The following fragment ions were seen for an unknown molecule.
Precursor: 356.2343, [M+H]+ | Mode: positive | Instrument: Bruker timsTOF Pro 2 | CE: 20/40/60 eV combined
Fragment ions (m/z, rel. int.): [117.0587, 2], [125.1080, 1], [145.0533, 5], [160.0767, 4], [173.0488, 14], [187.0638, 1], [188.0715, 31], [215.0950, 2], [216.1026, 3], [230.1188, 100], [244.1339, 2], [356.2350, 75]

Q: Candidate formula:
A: C21H29N3O2
Q: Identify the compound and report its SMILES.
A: c1c(OC)ccc2c1c(C(=O)N1CC3CN(C)CC3C1)c(C)n2CCC
